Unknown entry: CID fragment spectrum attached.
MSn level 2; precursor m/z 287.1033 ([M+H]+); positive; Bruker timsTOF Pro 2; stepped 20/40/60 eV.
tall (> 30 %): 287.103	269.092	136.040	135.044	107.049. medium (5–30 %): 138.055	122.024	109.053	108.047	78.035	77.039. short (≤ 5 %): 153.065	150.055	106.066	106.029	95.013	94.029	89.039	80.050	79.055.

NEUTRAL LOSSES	H2O (water) to 269.092
FORMULA	C15H14N2O4
SMILES	COc1ccc(C(=O)NCc2ccc(C(=O)O)cc2)cn1
NAME	4-{[(6-methoxypyridin-3-yl)formamido]methyl}benzoic acid
